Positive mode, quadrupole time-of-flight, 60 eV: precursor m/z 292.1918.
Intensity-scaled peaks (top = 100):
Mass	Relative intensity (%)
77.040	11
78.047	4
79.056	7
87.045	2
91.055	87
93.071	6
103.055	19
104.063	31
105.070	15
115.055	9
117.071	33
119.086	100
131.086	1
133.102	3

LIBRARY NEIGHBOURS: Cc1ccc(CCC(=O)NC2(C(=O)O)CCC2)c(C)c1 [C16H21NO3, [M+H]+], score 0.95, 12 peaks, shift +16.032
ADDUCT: [M+H]+
NEUTRAL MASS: 291.1834
CANDIDATE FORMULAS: C14H26FNO4 (-0.2 ppm), C10H25N7OS (+1.4 ppm), C17H25NO3 (+3.7 ppm), C11H26N5O2P (+7.3 ppm), C10H22FN7O2 (+9.0 ppm); 10 CHNOPSFCl formulas within 10 ppm
FORMULA: C17H25NO3
PRECURSOR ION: C17H26NO3+
FRAGMENTS: 119.086 C9H11+; 117.071 C9H9+; 104.063 C8H8+; 103.055 C8H7+; 91.055 C7H7+
DIAGNOSTIC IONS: 91.055 = benzyl/tropylium; 77.040 = phenyl
SMILES: CCc1ccc(C(NC(=O)C2COCCO2)C(C)C)cc1
NAME: N-[1-(4-ethylphenyl)-2-methylpropyl]-1,4-dioxane-2-carboxamide
